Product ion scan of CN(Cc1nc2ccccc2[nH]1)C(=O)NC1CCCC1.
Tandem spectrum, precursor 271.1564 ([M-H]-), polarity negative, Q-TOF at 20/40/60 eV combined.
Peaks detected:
tall (>30%): 130.0535 [C8H6N2-]	160.0878 [C9H10N3-] | medium (5-30%): 117.0456 [C7H5N2-]
CCS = 166.2
